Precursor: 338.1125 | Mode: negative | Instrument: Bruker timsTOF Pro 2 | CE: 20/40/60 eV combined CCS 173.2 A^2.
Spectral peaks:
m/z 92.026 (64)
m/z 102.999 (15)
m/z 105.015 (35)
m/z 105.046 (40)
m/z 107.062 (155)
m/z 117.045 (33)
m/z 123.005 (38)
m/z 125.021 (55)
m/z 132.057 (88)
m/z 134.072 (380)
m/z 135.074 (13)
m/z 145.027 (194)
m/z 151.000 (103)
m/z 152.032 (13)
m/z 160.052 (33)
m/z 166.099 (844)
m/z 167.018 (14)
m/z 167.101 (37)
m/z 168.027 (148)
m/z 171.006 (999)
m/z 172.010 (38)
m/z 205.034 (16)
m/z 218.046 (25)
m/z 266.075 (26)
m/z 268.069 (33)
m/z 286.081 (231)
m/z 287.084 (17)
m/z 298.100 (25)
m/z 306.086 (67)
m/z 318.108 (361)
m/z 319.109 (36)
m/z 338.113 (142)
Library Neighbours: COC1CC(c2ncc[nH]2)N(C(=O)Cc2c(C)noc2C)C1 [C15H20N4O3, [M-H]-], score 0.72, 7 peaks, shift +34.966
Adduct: [M-H]-
Neutral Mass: 339.1195
Candidate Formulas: C16H16F3N3O2 (+0.9 ppm), C11H23ClN5O3P (-8.6 ppm), C8H17F4N5O5 (+9.4 ppm); 65 CHNOPSFCl formulas within 10 ppm
Formula: C16H16F3N3O2
Fragments: 171.006 C8H2F3O-; 166.099 C8H12N3O-; 134.072 C7H8N3-
Rdbe: 9
Smiles: COC1CC(c2ncc[nH]2)N(C(=O)Cc2cc(F)c(F)cc2F)C1
